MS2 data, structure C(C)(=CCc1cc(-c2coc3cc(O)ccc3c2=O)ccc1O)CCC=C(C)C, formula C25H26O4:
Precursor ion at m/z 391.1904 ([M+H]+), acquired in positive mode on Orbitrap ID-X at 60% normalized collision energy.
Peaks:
m/z;I(rel)
69.0698;54
81.0699;31
95.0855;12
131.0493;13
137.0235;49
155.0856;13
165.0703;38
183.0809;46
211.0760;23
239.0708;100
255.0656;19
267.0656;71
